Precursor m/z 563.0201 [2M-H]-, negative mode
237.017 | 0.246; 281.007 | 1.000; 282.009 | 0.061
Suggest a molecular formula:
C11H10N2O3S2
Formula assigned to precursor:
C22H19N4O6S4-
Which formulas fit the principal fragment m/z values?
237.017 C10H9N2OS2-
Compound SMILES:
Cc1cscc1C(=O)NCc1nc(C(=O)O)cs1
Give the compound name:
2-{[(4-methylthiophen-3-yl)formamido]methyl}-1,3-thiazole-4-carboxylic acid
MS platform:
Bruker timsTOF Pro 2
Energy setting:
20 eV
Collision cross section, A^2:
221.0
